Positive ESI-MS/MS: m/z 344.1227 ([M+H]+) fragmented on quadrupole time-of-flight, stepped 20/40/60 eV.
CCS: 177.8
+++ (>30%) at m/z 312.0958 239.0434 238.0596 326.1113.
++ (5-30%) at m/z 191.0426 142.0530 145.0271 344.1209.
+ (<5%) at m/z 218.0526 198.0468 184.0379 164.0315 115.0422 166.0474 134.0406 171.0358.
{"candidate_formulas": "C8H16F3N9OS (+1.1 ppm), C15H16F3N3O3 (+3.1 ppm), C13H18F5N3S (+3.7 ppm), C13H16ClF2N7 (+8.9 ppm); 71 CHNOPSFCl formulas within 10 ppm", "formula": "C15H16F3N3O3", "name": "N-(1-hydroxy-3-methoxypropan-2-yl)-1-[3-(trifluoromethyl)phenyl]-1H-pyrazole-3-carboxamide", "smiles": "c1ccc(-n2ccc(C(=O)NC(CO)COC)n2)cc1C(F)(F)F"}
